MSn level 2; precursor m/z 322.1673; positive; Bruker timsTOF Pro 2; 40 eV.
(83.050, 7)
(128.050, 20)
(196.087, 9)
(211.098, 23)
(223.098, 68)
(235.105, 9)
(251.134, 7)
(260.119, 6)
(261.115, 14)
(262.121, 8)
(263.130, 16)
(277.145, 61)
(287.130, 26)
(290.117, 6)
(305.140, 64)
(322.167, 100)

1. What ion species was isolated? [M+H]+
2. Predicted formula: C18H19N5O
3. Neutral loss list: H3N (ammonia) to 305.140, CH3NO (formamide (or NH3 + CO)) to 277.145
4. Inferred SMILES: CC1CN(c2cc(-c3ccccc3)nc3ccnn23)CC1C(N)=O
